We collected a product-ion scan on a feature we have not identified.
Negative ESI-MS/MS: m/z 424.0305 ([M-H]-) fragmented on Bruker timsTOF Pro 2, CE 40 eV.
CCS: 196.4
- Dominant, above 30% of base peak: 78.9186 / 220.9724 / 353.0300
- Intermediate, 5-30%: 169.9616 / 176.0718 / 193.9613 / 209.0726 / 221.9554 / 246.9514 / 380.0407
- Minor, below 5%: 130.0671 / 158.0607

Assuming [M-H]-, subtracting the adduct gives 424.0305 + 1.0073 = 425.0378 Da for the neutral.
The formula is C20H16BrN3O3 (+0.6 ppm, RDBE 14).
Fragment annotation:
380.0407 C19H15BrN3O-, loss of carbon dioxide (CO2)
353.0300 C18H14BrN2O-, loss of C2HNO2
246.9514 C10H4BrN2O-, loss of C10H11NO2
220.9724 C9H6BrN2-, loss of C11H9NO3
209.0726 C13H9N2O-, loss of C7H6BrNO2
176.0718 C10H10NO2-, loss of C10H5BrN2O
130.0671 C9H8N-, loss of C11H7BrN2O3
78.9186 Br-, loss of C20H15N3O3; bromide
Identified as O=C(O)C1Cc2ccccc2CN1C(=O)c1cnn(-c2ccc(Br)cc2)c1 (molecular formula C20H16BrN3O3).
